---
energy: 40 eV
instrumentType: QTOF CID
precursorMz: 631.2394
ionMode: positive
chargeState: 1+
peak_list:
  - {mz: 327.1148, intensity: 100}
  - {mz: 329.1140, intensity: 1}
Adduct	[2M+Na]+
Neutral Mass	304.1245
Formula	C16H20N2O2S
Precursor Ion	C32H40N4NaO4S2+
Rdbe	8
